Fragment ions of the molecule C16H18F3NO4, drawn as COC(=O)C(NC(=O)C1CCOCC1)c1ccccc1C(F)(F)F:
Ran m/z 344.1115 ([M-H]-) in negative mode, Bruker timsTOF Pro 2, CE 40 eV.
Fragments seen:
m=133.033 i=0.229 / m=144.024 i=0.038 / m=145.027 i=0.217 <C7H4F3-> / m=164.031 i=0.107 <C9H4F2N-> / m=170.022 i=0.029 <C8H3F3N-> / m=177.023 i=0.075
m=180.025 i=0.029 / m=183.030 i=0.054 / m=184.038 i=0.102 <C9H5F3N-> / m=192.047 i=0.441 <C10H7FNO2-> / m=194.062 i=0.323 / m=195.069 i=0.315
m=226.088 i=0.175 / m=254.083 i=1.000 / m=270.076 i=0.071 / m=312.086 i=0.060 <C15H13F3NO3->
CCS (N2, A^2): 176.6
